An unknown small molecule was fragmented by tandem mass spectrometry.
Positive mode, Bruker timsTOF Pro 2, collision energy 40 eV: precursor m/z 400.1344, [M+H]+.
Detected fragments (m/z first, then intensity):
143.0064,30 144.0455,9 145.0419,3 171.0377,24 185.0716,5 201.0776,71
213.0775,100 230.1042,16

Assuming [M+H]+, subtracting the adduct gives 400.1344 - 1.0073 = 399.1271 Da for the neutral.
Taking C20H19ClFN5O from the 144 candidates at 10 ppm (+2.3 ppm error, RDBE 13).
Fragment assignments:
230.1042 C11H12N5O+, loss of C9H8ClF
213.0775 C11H9N4O+, loss of C9H11ClFN
201.0776 C10H9N4O+, loss of C10H11ClFN
171.0377 C9H9ClF+, loss of C11H11N5O
Hence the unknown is Cn1c(=O)c2ccccc2n2c(CNC(C)(C)c3cccc(Cl)c3F)nnc12, corresponding to C20H19ClFN5O.
